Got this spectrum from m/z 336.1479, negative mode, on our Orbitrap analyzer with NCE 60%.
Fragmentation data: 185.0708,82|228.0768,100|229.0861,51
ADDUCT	[M+Cl]-
CANDIDATE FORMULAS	C14H27ClF3N (+0.3 ppm), C17H23N3O2 (-1.8 ppm), C10H20FN9O (+3.4 ppm), C10H23N9S (-4.0 ppm); 9 CHNOPSFCl formulas within 5 ppm
FORMULA	C17H23N3O2
GROUPS	amide, benzene ring, pyrazole
SMILES	CCCCCOc1ccc(C(=O)Nc2cc(C)nn2C)cc1
